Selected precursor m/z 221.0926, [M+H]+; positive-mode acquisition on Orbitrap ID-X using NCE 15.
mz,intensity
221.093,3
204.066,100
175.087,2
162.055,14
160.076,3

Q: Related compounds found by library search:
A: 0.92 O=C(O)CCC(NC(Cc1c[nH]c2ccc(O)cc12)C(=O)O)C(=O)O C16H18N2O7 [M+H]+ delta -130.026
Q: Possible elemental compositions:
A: C11H12N2O3 (+2.4 ppm), C8H13FN2O4 (-2.8 ppm), C9H14F2N2S (+3.4 ppm)
Q: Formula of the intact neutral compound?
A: C11H12N2O3
Q: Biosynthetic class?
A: Amino acids and Peptides / Small peptides / Aminoacids
Q: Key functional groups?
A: carboxylic acid, phenol, primary amine, benzene ring, indole
Q: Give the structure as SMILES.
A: NC(Cc1c[nH]c2ccc(O)cc12)C(=O)O
Q: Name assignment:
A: 5-hydroxy-L-tryptophan
Q: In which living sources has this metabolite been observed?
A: Homo sapiens
